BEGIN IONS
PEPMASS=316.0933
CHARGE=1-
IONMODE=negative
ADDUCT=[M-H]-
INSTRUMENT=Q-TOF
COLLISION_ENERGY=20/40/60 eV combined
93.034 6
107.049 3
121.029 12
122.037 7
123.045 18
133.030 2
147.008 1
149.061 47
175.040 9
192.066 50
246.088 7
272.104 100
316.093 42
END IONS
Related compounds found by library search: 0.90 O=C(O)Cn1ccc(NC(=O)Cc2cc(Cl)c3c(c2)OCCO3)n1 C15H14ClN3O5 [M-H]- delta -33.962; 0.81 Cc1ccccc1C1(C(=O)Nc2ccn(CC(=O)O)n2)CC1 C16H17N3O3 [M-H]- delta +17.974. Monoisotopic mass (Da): 317.1012. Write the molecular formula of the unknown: C15H15N3O5. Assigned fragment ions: 272.104 C14H14N3O3-; 192.066 C10H10NO3-; 149.061 C9H9O2-. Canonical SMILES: O=C(O)Cn1ccc(NC(=O)Cc2ccc3c(c2)OCCO3)n1.
